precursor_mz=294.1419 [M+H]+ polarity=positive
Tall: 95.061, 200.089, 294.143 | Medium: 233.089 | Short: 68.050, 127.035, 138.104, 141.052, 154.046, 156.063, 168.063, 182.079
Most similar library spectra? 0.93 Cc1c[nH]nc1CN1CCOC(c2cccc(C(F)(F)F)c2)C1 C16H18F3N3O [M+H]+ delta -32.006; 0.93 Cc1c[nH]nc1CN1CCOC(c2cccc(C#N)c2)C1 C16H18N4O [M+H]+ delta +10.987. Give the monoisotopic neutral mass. 293.1340. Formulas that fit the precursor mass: C15H17F2N3O (+2.2 ppm), C9H19N5O6 (+3.7 ppm), C9H19F4N3O3 (-5.6 ppm), C9H20ClN7O2 (-7.1 ppm), C12H21F2N3OS (-9.3 ppm); 20 CHNOPSFCl formulas within 10 ppm. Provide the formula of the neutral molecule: C15H17F2N3O. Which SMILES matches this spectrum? Cc1c[nH]nc1CN1CCOC(c2ccc(F)c(F)c2)C1. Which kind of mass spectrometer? Bruker timsTOF Pro 2. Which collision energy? stepped 20/40/60 eV. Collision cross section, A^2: 168.3.
